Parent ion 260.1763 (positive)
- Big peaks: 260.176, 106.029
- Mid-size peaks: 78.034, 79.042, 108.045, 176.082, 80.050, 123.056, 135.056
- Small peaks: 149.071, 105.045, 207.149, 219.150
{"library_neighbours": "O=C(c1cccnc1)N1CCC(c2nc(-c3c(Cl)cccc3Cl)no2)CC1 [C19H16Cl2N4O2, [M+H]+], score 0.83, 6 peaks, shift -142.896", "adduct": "[M+H]+", "candidate_formulas": "C15H21N3O (+2.2 ppm), C13H26NO2P (-4.2 ppm), C8H18FN9 (+8.1 ppm); 6 CHNOPSFCl formulas within 10 ppm", "formula": "C15H21N3O", "rdbe": "7", "groups": "amide; nitrile; pyridine", "smiles": "C(#N)CCN(CC(CC)CC)C(=O)c1cccnc1", "instrument": "Bruker timsTOF Pro 2", "collision_energy": "20/40/60 eV combined", "ccs": "167.5"}
